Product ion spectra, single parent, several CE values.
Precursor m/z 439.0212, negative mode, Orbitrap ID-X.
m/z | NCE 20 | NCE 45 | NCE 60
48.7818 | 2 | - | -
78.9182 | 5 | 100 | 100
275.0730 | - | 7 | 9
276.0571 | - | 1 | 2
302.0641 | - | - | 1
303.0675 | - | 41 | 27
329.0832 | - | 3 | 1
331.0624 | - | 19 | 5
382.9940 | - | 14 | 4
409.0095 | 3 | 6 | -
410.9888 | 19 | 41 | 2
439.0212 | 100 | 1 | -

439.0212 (C20H13BrFN4O2-) dominates at low energy and 78.9182 (Br-) at high energy.
adduct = [M-H]-
formula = C20H14BrFN4O2
name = 6-bromo-N-(2,3-dihydro-1,4-benzodioxin-6-yl)-2-(4-fluorophenyl)imidazo[1,2-a]pyrazin-3-amine
smiles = Fc1ccc(-c2nc3cnc(Br)cn3c2Nc2ccc3c(c2)OCCO3)cc1
